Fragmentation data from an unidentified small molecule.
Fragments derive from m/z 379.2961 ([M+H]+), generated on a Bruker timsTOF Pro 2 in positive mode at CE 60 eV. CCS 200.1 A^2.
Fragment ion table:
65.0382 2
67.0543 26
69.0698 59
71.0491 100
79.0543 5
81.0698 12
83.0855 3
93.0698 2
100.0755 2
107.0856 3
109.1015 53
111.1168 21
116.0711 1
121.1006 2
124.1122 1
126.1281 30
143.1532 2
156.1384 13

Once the [M+H]+ adduct is accounted for, M = 379.2961 - 1.0073 = 378.2888 Da.
Of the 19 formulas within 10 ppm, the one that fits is C22H38N2O3 (+1.5 ppm, RDBE 5).
Annotated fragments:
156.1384 C9H18NO+, loss of C13H21NO2
126.1281 C8H16N+, loss of C14H23NO3
111.1168 C8H15+, loss of C14H24N2O3
109.1015 C8H13+, loss of C14H26N2O3
71.0491 C4H7O+, loss of C18H32N2O2
69.0698 C5H9+, loss of C17H30N2O3
67.0543 C5H7+, loss of C17H32N2O3
Identity: N-{[(1r,4r)-4-({[(1s,4r)-4-ethylcyclohexyl]formamido}methyl)cyclohexyl]methyl}oxolane-2-carboxamide, C22H38N2O3, structure CCC1CCC(C(=O)NCC2CCC(CNC(=O)C3CCCO3)CC2)CC1.
